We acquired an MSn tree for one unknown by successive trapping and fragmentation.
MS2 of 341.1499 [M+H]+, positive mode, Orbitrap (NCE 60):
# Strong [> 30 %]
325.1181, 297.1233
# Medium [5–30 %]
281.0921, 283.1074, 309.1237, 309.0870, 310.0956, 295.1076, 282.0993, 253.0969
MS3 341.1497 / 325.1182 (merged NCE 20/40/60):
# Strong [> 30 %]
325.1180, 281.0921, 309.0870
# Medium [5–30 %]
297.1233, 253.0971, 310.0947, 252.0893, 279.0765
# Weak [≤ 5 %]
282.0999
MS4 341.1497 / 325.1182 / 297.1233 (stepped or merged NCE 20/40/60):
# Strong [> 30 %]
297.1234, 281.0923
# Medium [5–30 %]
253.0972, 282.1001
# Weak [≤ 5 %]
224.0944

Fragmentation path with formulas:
C19H21N2O4+, minus CH4 gives C18H17N2O4+, minus CO gives C17H17N2O3+
1. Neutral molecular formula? C19H20N2O4
2. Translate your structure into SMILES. COc1cc(N)c(-c2ccc3cc(OC)c(OC)cc3n2)cc1OC
3. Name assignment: 2-(6,7-dimethoxy-2-quinolinyl)-4,5-dimethoxyphenylamine
